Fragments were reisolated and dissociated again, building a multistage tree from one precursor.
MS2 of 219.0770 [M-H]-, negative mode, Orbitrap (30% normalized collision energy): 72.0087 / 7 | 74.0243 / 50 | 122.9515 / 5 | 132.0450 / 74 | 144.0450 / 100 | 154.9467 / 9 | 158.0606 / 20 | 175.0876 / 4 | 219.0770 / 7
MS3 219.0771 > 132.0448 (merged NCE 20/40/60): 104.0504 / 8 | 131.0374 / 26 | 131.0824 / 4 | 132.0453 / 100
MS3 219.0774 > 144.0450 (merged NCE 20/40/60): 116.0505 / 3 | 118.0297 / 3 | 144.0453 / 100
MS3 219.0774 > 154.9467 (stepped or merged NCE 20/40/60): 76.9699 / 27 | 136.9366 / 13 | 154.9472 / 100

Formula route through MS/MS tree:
C11H11N2O3- -(C3H5NO2)-> C8H6NO-
C11H11N2O3- -(C2H5NO2)-> C9H6NO-
1. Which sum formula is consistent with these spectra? C11H12N2O3
2. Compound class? Tryptamines and derivatives
3. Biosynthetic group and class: Amino acids and Peptides; Small peptides; Aminoacids
4. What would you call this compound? 5-hydroxy-L-tryptophan
5. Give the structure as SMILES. NC(Cc1c[nH]c2ccc(O)cc12)C(=O)O
6. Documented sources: Homo sapiens
